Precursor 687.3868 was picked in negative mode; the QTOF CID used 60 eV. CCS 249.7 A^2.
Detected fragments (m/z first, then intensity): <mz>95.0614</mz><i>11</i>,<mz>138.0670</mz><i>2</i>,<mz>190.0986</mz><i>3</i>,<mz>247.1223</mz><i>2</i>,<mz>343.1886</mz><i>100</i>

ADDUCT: [2M-H]-
FORMULA: C17H24N6O2
PRECURSOR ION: C34H47N12O4-
SMILES: Cc1[nH]nc(C(=O)NCC2CCC(=O)N(C)C2c2cnn(C)c2)c1C
